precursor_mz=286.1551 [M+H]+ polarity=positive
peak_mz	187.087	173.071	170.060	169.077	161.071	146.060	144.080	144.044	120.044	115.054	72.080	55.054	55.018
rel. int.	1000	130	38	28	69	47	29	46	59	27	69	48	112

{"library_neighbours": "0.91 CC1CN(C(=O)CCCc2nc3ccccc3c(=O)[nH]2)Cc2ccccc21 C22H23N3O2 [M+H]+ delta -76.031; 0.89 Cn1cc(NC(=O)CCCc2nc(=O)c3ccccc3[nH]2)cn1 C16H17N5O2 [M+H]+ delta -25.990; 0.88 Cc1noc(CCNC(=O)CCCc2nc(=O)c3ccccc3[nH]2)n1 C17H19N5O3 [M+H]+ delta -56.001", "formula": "C16H19N3O2", "fragments": "187.087 C11H11N2O+, 173.071 C10H9N2O+, 170.060 C11H8NO+, 161.071 C9H9N2O+, 144.044 C9H6NO+, 72.080 C4H10N+, 55.054 C4H7+, 55.018 C3H3O+", "smiles": "N(C(=O)CCCc1nc2ccccc2c(=O)[nH]1)C1CC1C", "instrument": "Orbitrap ID-X", "collision_energy": "60% (normalized)"}
